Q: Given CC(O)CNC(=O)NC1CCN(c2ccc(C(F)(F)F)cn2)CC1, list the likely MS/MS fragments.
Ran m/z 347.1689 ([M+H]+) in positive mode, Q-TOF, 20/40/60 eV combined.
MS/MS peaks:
76.0759 16 C3H10NO+
146.0218 18 C6H3F3N+
175.0486 100 C7H6F3N2+
201.0639 22 C9H8F3N2+
229.0956 39 C11H12F3N2+
246.1217 11 C11H15F3N3+
272.1012 93 C12H13F3N3O+
347.1694 25 C15H22F3N4O2+
Ion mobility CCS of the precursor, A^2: 178.7
